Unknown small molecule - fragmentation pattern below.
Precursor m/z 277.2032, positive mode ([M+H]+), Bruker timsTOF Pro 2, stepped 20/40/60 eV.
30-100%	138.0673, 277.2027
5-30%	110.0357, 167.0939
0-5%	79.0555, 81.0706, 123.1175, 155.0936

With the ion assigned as [M+H]+, the free molecule has mass 277.2032 - 1.0073 = 276.1959.
The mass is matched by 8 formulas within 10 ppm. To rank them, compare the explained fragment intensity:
C15H24N4O +3.3 ppm, 100%
C15H32S2 +5.0 ppm, 8%
C12H25FN4O2 -0.8 ppm, 5%
The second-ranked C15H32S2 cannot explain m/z 138.0673, whereas C15H24N4O assigns it as C6H8N3O+.
Scoring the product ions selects C15H24N4O (mass error +3.3 ppm, RDBE 6).
Annotated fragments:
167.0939 C7H11N4O+, loss of C8H14
138.0673 C6H8N3O+, loss of C9H17N
110.0357 C4H4N3O+, loss of C11H21N
81.0706 C6H9+, loss of C9H16N4O
Record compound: 6-(2-ethyl-5-methyl-2H-1,2,3-triazole-4-carbonyl)-9-methyl-6-azaspiro[3.5]nonane [C15H24N4O] CCn1nc(C)c(C(=O)N2CCC(C)C3(CCC3)C2)n1
